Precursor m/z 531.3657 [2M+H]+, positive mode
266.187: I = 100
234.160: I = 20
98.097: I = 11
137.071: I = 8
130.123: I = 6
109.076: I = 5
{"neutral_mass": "265.1790", "formula": "C14H23N3O2", "groups": "amide, methoxy, pyrazole", "smiles": "COC1CCCN(C(=O)Cc2c(C)n[nH]c2C)CC1", "instrument": "Bruker timsTOF Pro 2", "collision_energy": "40 eV", "ccs": "235.7"}
